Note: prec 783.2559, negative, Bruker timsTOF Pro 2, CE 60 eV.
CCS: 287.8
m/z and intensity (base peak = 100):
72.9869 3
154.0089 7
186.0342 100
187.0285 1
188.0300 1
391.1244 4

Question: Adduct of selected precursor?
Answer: [2M-H]-
Question: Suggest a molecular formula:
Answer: C18H21FN4O3S
Question: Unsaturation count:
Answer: 10
Question: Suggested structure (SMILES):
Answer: COC(=O)CCc1nnc(NC(=O)NC2(c3ccc(F)cc3)CCCC2)s1
